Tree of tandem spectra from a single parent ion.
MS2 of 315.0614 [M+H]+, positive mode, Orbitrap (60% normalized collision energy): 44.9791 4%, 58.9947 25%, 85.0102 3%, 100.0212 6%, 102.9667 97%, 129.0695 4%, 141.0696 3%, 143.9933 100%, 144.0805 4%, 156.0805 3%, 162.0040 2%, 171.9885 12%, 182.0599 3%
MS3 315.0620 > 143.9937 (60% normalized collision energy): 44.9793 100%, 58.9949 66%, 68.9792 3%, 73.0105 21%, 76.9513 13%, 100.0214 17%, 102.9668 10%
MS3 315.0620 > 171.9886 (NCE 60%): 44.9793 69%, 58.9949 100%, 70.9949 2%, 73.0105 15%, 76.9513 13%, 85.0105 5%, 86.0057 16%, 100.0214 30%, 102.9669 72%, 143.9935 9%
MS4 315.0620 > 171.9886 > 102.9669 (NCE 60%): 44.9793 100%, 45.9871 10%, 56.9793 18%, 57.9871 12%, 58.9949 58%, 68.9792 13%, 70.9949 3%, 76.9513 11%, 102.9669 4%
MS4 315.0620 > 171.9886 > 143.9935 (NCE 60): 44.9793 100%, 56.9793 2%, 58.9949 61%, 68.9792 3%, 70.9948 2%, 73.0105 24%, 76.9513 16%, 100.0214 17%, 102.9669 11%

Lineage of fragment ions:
C16H15N2OS2+ -(C11H9NO)-> C5H6NS2+
C16H15N2OS2+ -(C10H9N)-> C6H6NOS2+ -(CO)-> C5H6NS2+
formula	C16H14N2OS2
smiles	Cc1csc(SCC(=O)Nc2ccc3ccccc3c2)n1
